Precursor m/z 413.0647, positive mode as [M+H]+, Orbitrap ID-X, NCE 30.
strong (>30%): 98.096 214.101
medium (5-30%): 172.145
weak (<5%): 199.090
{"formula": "C16H21BrN4O2S", "smiles": "C1CCCN(CCC(=O)NNC(=S)NC(=O)c2ccc(Br)cc2)C1"}
